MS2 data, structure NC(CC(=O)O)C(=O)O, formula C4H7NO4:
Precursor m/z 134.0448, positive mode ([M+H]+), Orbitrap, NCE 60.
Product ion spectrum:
43.0177 100
44.0494 3
46.0286 27
70.0285 2
74.0234 63
88.0390 21
